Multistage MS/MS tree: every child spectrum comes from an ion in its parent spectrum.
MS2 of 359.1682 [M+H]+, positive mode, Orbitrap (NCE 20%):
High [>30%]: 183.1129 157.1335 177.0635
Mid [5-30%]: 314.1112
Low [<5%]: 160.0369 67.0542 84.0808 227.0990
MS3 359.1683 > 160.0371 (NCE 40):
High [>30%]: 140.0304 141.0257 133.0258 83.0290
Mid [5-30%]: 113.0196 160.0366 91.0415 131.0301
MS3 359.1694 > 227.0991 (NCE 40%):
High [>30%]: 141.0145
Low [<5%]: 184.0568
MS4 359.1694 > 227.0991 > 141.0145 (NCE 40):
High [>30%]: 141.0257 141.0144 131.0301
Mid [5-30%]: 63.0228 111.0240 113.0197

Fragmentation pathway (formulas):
C16H22F3N4O2+ -(C9H17N3O2)-> C7H5F3N+
So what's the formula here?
C16H21F3N4O2
Structural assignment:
CCNC(=O)C1(CNC(=O)NCc2cnccc2C(F)(F)F)CCC1
